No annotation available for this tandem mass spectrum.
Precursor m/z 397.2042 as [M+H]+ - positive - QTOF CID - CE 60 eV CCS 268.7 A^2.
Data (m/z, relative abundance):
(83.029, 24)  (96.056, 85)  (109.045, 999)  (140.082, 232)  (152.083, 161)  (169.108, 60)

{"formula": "C22H25FN4O2", "smiles": "Fc1ccc(COc2ccc(C(C)NCc3nnc4n3CCOCC4)cc2)cc1"}
